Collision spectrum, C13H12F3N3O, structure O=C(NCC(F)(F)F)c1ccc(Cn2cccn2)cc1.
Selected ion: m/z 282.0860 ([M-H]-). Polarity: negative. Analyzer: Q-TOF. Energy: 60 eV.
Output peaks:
65.9993;86
67.0301;99 <C3H3N2->
68.9959;100 <CF3->
76.0013;87 <C2F2N->
86.0048;9 <C3HFNO->
103.9952;15 <C3F2NO->
115.0431;12 <C8H5N->
193.0639;13
